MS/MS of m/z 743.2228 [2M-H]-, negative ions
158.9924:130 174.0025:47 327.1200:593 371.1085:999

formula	C16H21FN2O5S
fragments	371.1085 C16H20FN2O5S-, 158.9924 C6H4FO2S-
smiles	CC(C)C(=O)NC1CCCN(S(=O)(=O)c2cc(F)cc(C(=O)O)c2)C1
instrument	Bruker timsTOF Pro 2
collision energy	stepped 20/40/60 eV
ccs	265.1
